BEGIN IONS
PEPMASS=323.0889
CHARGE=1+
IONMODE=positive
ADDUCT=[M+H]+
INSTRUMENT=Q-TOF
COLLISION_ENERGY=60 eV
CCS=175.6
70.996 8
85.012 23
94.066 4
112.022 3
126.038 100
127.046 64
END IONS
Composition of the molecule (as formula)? C15H18N2O2S2. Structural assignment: CSCC(=O)Nc1ccc(OCc2sc(C)nc2C)cc1.
